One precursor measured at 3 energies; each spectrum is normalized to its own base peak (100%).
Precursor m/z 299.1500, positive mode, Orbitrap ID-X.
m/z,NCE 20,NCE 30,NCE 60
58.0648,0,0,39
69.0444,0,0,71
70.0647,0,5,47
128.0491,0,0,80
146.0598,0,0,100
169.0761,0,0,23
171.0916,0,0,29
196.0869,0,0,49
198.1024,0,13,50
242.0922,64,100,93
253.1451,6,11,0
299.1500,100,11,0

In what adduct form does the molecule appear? [M+H]+
What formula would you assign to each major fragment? 253.1451 C15H17N4+, 242.0922 C13H12N3O2+, 198.1024 C12H12N3+, 196.0869 C12H10N3+, 70.0647 C4H8N+, 69.0444 C3H5N2+, 58.0648 C3H8N+
Molecular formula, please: C16H18N4O2
Output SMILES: CN1CCN(c2nc(C(=O)O)cc(-c3ccccc3)n2)CC1
Name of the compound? 2-(4-methylpiperazin-1-yl)-6-phenylpyrimidine-4-carboxylic acid
